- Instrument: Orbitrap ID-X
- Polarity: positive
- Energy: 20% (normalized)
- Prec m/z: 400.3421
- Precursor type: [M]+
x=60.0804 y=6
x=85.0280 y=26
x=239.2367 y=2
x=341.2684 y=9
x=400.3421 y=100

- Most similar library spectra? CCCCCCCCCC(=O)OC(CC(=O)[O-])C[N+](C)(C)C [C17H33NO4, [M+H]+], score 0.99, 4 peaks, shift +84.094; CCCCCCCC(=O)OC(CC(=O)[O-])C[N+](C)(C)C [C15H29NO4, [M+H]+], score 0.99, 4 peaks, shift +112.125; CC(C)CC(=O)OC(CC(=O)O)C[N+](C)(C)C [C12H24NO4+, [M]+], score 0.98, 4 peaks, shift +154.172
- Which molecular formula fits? C23H46NO4+
- Which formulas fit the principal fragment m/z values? 341.2684 C20H37O4+, 85.0280 C4H5O2+, 60.0804 C3H10N+
- Chemical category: Fatty Acyls / Fatty acid esters
- Proposed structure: C(CCCCCC)CCCCCCCCC(=O)OC(CC(=O)O)C[N+](C)(C)C
- What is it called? Palmitoylcarnitine
- Note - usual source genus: Homo
